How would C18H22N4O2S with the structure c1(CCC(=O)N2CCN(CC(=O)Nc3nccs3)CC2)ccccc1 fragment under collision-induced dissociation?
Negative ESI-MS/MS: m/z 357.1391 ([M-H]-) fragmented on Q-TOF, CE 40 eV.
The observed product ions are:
300.1639 [4]
299.1516 [83]
225.0808 [25] C9H13N4OS-
167.0937 [6]
148.0777 [3] C9H10NO-
99.0028 [100] C3H3N2S-
65.0141 [3] C3HN2-
Collision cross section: 185.2
